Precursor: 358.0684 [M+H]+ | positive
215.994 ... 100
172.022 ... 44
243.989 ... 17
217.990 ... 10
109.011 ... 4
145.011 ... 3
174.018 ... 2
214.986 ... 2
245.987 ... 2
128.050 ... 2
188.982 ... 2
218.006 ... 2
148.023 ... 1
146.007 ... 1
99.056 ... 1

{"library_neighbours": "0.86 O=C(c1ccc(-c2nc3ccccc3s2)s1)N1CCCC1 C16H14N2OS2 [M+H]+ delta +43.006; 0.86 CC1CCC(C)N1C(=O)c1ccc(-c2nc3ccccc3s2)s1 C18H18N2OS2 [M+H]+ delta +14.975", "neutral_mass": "357.0606", "formula": "C17H15N3O2S2", "fragments": "243.989 C12H6NOS2+, 215.994 C11H6NS2+", "smiles": "c1(C(=O)N2CCNC(=O)CC2)ccc(-c2nc3ccccc3s2)s1", "instrument": "Bruker timsTOF Pro 2", "collision_energy": "60 eV", "ccs": "184.0"}
